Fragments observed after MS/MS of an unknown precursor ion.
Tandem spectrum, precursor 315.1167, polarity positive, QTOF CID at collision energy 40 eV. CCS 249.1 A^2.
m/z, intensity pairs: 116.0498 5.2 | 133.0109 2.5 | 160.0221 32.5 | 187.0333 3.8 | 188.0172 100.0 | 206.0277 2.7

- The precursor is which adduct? [M+H]+
- Which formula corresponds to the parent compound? C17H18N2O2S
- SMILES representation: O=C(c1csc(-c2ccccc2)n1)N1CCOC2CCCC21
